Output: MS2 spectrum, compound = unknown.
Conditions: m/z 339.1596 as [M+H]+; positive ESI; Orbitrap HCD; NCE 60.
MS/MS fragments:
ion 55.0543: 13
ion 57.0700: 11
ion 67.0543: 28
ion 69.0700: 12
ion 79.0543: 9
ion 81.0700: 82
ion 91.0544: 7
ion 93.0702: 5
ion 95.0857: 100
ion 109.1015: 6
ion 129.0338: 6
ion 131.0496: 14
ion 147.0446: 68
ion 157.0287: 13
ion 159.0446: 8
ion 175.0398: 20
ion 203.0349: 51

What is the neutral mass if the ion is [M+H]+? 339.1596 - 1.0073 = 338.1523 Da.
23 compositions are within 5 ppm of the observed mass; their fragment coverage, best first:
C14H22N6O2S -0.5 ppm, 100%
C21H22O4 +1.5 ppm, 100%
C15H23N4O3P +4.6 ppm, 89%
Parsimony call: C21H22O4 (+1.5 ppm, RDBE 11) beats C14H22N6O2S, which covers the fragments equally but needs more heteroatom kinds.
Sub-formulas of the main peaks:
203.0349 C11H7O4+, loss of C10H16
175.0398 C10H7O3+, loss of C11H16O
157.0287 C10H5O2+, loss of C11H18O2
81.0700 C6H9+, loss of C15H14O4
79.0543 C6H7+, loss of C15H16O4
69.0700 C5H9+, loss of C16H14O4; prenyl cation
67.0543 C5H7+, loss of C16H16O4
57.0700 C4H9+, loss of C17H14O4; butyl cation
55.0543 C4H7+, loss of C17H16O4
Structural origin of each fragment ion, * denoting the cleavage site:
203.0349 *Oc1c2occc2cc2ccc(=O)oc12
81.0700 *CCC=C(C)C
79.0543 *CC=C(C)CC*
69.0700 *CC=C(C)C
Source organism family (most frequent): Apiaceae
What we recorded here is 8-geranyloxypsoralen, with formula C21H22O4 and SMILES C(COc1c2occc2cc2ccc(=O)oc12)=C(C)CCC=C(C)C.
